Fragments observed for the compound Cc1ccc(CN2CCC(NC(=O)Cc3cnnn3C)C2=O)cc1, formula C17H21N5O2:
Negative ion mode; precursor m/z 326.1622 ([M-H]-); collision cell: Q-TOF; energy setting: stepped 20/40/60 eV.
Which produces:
96.057[999] 326.163[737] 229.098[513] 94.041[61] 132.081[53]
Ion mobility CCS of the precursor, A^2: 181.4
